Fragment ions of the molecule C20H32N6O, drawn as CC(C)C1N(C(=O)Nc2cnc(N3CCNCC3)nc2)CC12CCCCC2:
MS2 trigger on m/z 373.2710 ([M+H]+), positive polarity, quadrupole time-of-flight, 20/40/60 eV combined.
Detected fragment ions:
BEGIN PEAKS
121.0426  4%
136.0508  4%
137.0465  3%
163.0621  100%
168.1751  12%
189.0774  4%
206.1039  46%
373.2721  64%
END PEAKS
